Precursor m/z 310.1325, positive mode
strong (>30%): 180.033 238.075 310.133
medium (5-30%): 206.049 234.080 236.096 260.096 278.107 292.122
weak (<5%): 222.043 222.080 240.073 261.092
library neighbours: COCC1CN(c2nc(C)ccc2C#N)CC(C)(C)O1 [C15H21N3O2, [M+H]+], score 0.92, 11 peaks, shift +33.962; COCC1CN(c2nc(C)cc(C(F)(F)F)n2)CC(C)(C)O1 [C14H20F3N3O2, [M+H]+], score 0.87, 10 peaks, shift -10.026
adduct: [M+H]+
candidate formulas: C12H23NO6S (+2.0 ppm), C7H18F3N5O5 (-2.5 ppm), C15H20ClN3O2 (+2.6 ppm), C11H13F2N9 (-3.2 ppm), C14H20N3O3P (+3.2 ppm); 33 CHNOPSFCl formulas within 10 ppm
formula: C15H20ClN3O2
precursor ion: C15H21ClN3O2+
rdbe: 7
smiles: COCC1CN(c2ncc(Cl)c(C)c2C#N)CC(C)(C)O1
instrument: Bruker timsTOF Pro 2
collision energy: 20 eV
ccs: 169.1
